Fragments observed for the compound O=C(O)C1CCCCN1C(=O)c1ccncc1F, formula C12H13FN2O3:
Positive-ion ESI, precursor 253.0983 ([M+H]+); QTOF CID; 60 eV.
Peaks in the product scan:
71.0304   3 / 78.0351   10 / 84.0820   25 (C5H10N+) / 96.0255   5 (C5H3FN+) / 97.0329   17 (C5H4FN+) / 98.0409   100 (C5H5FN+) / 126.0357   3 (C6H5FNO+) / 131.0609   6 (C8H7N2+)
CCS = 158.5
